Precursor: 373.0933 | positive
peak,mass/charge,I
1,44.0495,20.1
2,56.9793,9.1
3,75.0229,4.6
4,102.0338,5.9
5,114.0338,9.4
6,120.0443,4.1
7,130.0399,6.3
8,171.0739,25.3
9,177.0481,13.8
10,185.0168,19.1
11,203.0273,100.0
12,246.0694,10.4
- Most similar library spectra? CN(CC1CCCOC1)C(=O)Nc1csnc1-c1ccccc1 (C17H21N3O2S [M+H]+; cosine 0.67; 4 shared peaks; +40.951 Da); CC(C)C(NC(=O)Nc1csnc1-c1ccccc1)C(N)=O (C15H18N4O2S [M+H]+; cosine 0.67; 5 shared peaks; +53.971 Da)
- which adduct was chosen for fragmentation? [M+H]+
- Give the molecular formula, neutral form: C15H15F3N4O2S
- Assign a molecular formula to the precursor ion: C15H16F3N4O2S+
- Major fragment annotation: 246.0694 C12H12N3OS+; 203.0273 C10H7N2OS+; 185.0168 C10H5N2S+; 177.0481 C9H9N2S+; 171.0739 C5H10F3N2O+; 75.0229 C6H3+; 44.0495 C2H6N+
- Compound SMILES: CC(NC(=O)Nc1csnc1-c1ccccc1)C(=O)NCC(F)(F)F
- Instrument: Orbitrap ID-X, MSn scans merged into one pseudo-MS2
- Energy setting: merged NCE 20/30/40/60
